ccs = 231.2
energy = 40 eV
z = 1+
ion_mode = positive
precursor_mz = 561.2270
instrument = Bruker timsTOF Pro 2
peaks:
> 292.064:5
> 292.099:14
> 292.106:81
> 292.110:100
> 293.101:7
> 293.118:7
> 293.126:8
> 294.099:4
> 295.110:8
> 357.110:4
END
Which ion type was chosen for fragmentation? [2M+Na]+. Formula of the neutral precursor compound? C12H19N3O2S.
